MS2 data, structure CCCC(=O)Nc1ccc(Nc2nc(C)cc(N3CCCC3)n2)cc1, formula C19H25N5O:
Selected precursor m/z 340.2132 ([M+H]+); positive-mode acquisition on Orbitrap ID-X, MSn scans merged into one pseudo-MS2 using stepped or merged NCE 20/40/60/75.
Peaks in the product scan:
{"Mz": [72.0805, 93.0571, 95.0602, 96.0805, 145.0758, 163.1102, 199.0978, 242.1526, 254.1401, 268.1558, 269.1636, 270.1714, 271.1555, 298.1663, 310.1665, 340.2127],
 "int": [2, 2, 2, 3, 7, 2, 10, 2, 2, 9, 10, 11, 4, 3, 3, 100]}
